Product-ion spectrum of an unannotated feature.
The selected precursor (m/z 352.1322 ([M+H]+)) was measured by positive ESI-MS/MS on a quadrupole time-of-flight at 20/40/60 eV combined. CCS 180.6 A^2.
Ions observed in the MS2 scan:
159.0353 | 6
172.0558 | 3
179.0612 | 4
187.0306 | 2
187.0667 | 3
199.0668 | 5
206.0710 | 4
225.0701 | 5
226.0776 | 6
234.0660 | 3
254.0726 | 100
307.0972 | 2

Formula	C17H14FN7O
Smiles	O=C(NCc1c[nH]nn1)c1cnn(-c2ccccc2F)c1-n1cccc1
